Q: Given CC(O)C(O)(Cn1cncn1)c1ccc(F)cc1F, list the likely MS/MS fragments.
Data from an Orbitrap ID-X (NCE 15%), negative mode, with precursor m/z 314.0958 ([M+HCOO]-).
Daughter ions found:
|ProductMz|RA|
|:---|:---|
|44.998|67|
|68.025|182|
|154.061|1000|
|268.089|347|
